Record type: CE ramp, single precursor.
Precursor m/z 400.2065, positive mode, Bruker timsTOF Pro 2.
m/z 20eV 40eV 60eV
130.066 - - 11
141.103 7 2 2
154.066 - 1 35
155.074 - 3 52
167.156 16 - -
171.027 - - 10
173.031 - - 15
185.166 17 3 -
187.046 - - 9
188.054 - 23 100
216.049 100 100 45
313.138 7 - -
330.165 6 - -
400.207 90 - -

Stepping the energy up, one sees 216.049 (C12H10NOS+) lose its lead to 188.054 (C11H10NS+).
Precursor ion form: [M+H]+
Candidate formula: C22H29N3O2S
Structure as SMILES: c12c(sc(-n3cccc3)c1C(=O)N1CCCC(CNC(=O)C(C)C)C1)CCC2
